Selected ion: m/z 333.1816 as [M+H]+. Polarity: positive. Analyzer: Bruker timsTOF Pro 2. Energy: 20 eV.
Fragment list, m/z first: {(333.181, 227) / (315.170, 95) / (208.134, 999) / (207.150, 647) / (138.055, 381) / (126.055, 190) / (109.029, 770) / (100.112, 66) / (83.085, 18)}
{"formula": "C18H24N2O4", "smiles": "CC(CNC(=O)c1ccoc1C)(NC(=O)c1ccoc1C)C(C)C", "name": "N-{2,3-dimethyl-1-[(2-methylfuran-3-yl)formamido]butan-2-yl}-2-methylfuran-3-carboxamide"}
